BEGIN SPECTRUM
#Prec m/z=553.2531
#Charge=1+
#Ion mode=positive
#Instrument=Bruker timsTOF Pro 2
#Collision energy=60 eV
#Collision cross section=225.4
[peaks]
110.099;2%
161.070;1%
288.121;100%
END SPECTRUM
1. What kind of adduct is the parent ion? [2M+Na]+
2. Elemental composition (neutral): C14H19NO4
3. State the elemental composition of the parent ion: C28H38N2NaO8+
4. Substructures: carboxylic acid, amide, pyrrolidine
5. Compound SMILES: O=C(O)C1CC2CCC1N2C(=O)C1CC2CCC1O2
